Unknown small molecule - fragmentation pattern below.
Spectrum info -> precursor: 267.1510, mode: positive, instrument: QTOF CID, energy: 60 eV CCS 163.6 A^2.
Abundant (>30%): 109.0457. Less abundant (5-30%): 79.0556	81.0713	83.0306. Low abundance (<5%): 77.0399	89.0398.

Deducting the [M+H]+ adduct from the precursor gives 267.1510 - 1.0073 = 266.1437 Da.
formula_candidates=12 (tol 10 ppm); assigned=C14H19FN2O2; error=+2.5 ppm; rdbe=6
Interpretation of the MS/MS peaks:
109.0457 C7H6F+, loss of C7H14N2O2; fluorobenzyl
81.0713 C6H9+, loss of C8H11FN2O2
Fragments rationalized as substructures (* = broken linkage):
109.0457 *Cc1cccc(F)c1
81.0713 *C1CCC(*)CC1
Identity: 1-[(3-fluorophenyl)methyl]-3-(4-hydroxycyclohexyl)urea, C14H19FN2O2, structure c1ccc(F)cc1CNC(=O)NC1CCC(O)CC1.
Mirror-image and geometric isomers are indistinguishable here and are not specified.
